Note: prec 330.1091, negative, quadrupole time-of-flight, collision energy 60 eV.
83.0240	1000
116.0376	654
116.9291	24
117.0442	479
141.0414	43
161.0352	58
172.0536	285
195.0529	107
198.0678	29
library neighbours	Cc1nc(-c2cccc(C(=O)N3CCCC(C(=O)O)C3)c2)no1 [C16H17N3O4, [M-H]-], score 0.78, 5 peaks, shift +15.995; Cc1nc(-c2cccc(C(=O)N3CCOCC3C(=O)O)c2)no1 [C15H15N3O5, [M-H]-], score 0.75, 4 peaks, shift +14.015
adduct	[M-H]-
formula	C16H17N3O5
precursor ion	C16H16N3O5-
rdbe	10
smiles	Cc1nc(-c2cccc(C(=O)N3CCOC(CC(=O)O)C3)c2)no1
name	2-{4-[3-(5-methyl-1,2,4-oxadiazol-3-yl)benzoyl]morpholin-2-yl}acetic acid
